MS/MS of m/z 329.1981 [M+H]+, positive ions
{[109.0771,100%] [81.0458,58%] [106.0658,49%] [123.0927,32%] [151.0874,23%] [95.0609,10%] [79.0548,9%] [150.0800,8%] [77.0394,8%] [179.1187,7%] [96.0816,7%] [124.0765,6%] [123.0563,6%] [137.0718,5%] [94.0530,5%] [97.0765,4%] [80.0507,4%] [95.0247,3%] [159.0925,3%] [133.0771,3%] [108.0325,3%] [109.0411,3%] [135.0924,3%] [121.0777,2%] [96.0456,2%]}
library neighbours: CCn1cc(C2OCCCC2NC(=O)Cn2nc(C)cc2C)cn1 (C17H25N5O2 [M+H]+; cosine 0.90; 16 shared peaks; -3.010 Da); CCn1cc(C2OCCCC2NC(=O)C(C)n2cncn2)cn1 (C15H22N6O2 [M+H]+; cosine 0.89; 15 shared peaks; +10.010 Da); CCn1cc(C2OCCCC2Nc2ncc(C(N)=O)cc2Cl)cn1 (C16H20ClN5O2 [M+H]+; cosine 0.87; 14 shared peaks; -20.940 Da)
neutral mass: 328.1899
formula: C18H24N4O2
precursor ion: C18H25N4O2+
fragments: 109.0771 C6H9N2+, 106.0658 C7H8N+, 81.0458 C4H5N2+
smiles: N(C(=O)c1cc(CC)ccn1)C1CCCOC1c1cnn(CC)c1
name: 4-ethyl-N-[(2R,3S)-2-(1-ethyl-1H-pyrazol-4-yl)oxan-3-yl]pyridine-2-carboxamide
instrument: Bruker timsTOF Pro 2
collision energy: 60 eV
ccs: 183.9
